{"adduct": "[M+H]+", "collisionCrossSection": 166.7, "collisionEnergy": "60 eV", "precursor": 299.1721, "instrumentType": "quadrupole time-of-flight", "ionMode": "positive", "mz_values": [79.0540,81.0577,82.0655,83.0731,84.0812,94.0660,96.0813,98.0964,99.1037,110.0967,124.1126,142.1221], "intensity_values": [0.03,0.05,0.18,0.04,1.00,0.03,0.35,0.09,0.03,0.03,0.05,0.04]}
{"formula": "C13H22N4O4", "groups": "amide, alcohol, tertiary amine, pyrrolidine", "smiles": "Cc1nn(CC(=O)N2CCC(N(C)CCO)C2C)c(=O)o1"}
